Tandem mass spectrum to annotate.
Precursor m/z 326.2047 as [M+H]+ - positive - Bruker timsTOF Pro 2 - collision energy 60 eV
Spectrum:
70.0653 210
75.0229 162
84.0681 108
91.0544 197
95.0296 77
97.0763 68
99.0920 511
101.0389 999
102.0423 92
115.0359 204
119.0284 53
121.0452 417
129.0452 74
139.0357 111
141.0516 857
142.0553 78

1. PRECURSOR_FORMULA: C17H26F2N3O+
2. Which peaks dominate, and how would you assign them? 141.0516 C8H7F2+, 121.0452 C8H6F+, 101.0389 C8H5+, 99.0920 C5H11N2+, 70.0653 C4H8N+
3. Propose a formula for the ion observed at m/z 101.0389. C8H5+
4. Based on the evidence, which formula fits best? C17H25F2N3O
5. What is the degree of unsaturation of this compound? 6
6. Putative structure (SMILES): CC(C)NC(=O)CN1CCN(C(C)c2cccc(F)c2F)CC1
